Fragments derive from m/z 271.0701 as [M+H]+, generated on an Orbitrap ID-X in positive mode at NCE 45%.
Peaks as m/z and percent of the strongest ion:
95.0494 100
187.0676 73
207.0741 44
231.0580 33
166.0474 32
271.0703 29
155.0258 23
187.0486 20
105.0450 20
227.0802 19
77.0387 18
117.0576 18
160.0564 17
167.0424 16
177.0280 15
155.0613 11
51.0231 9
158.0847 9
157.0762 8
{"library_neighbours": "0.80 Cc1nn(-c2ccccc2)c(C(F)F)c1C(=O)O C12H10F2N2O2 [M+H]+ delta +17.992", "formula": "C12H9F3N2O2", "diagnostic_ions": "77.0387 = phenyl", "smiles": "Cc1nn(-c2ccccc2)c(C(F)(F)F)c1C(=O)O"}
